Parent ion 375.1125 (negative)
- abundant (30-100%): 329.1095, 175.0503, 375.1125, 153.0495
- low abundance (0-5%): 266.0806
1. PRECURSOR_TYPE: [M+HCOO]-
2. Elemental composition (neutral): C16H18N4O2S
3. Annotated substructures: amide, urea, benzene ring, thiazole
4. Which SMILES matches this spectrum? NC(=O)c1cccc(CNC(=O)NCc2csc(C3CC3)n2)c1
5. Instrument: Bruker timsTOF Pro 2
6. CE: 20 eV
7. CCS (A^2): 193.0
